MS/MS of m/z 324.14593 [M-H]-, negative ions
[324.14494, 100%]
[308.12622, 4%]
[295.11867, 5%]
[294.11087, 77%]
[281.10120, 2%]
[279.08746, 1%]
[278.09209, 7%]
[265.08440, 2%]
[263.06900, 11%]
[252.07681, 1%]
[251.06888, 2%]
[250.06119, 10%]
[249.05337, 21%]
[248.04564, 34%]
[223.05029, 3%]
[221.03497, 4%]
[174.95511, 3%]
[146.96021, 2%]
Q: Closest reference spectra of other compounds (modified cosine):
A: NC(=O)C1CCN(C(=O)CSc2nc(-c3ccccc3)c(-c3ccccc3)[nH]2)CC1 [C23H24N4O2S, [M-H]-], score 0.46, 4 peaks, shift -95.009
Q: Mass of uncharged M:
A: 325.1539
Q: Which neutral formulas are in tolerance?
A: C9H23N7O4S (-0.1 ppm), C12H19F4N5O (+1.9 ppm), C17H19N5O2 (-2.1 ppm), C14H28FNO2S2 (-4.1 ppm); 15 CHNOPSFCl formulas within 5 ppm
Q: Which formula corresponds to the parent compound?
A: C17H19N5O2
Q: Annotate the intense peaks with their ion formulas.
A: 295.11867 C16H15N4O2-, 294.11087 C16H14N4O2-, 278.09209 C16H12N3O2-, 263.06900 C15H9N3O2-, 250.06119 C14H8N3O2-, 249.05337 C14H7N3O2-, 248.04564 C14H6N3O2-, 221.03497 C13H5N2O2-
Q: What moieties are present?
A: ketone, primary amine, aniline nitrogen, benzene ring, pyridine
Q: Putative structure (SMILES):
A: NCCNc1ccc(NCCN)c2c1C(=O)c1ccncc1C2=O
Q: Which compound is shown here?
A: Pixantrone
Q: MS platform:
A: Orbitrap ID-X, MSn scans merged into one pseudo-MS2
Q: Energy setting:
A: stepped or merged NCE 20/30/40/60
